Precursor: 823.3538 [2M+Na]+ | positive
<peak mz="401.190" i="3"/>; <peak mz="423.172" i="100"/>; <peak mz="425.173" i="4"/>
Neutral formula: C22H28N2O3S. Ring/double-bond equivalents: 10. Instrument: Bruker timsTOF Pro 2. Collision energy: 20/40/60 eV combined. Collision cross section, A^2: 271.0.
